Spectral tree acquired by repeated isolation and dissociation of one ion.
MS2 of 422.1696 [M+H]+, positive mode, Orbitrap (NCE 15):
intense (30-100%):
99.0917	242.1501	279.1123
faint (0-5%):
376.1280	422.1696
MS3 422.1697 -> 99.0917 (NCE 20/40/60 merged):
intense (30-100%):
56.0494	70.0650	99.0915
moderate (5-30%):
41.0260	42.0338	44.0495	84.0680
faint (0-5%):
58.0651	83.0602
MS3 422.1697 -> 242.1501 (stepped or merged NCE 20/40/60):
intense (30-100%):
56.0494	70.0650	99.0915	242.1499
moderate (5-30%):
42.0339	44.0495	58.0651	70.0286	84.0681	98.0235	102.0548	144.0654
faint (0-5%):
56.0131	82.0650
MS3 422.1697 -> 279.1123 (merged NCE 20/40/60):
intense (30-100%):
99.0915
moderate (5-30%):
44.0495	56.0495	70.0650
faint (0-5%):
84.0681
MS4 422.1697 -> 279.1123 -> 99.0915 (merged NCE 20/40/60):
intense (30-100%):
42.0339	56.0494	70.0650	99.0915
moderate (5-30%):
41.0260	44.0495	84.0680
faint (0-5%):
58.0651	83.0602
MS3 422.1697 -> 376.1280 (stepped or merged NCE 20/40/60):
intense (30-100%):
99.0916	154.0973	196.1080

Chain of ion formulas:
C18H25ClN7O3+ -(C13H14ClN5O3)-> C5H11N2+
C18H25ClN7O3+ -(C7H5ClN4)-> C11H20N3O3+
C18H25ClN7O3+ -(C6H9NO3)-> C12H16ClN6+ -(C7H5ClN4)-> C5H11N2+
C18H25ClN7O3+ -(C2H6O)-> C16H19ClN7O2+
Empirical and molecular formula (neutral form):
C18H24ClN7O3
Molecular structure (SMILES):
CCOC(=O)CCNC(=O)N1CCN(Cc2nnnn2-c2ccc(Cl)cc2)CC1
